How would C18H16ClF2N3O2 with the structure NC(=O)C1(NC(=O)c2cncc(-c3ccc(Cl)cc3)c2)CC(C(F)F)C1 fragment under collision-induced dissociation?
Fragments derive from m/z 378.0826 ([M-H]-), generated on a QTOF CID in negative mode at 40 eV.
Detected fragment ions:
# mass RA Annotation
188.027 100 C11H7ClN-
300.055 97 C15H11ClN3O2-
282.044 88 C15H9ClN3O-
257.050 82
242.025 65
230.039 61
231.034 52 C12H8ClN2O-
111.020 33 C4H3N2O2-
146.042 27 C6H6F2NO-
295.065 23 C17H12ClN2O-
255.032 9 C14H8ClN2O-
213.023 8
221.073 6
106.030 5 C6H4NO-
293.050 4
267.072 4
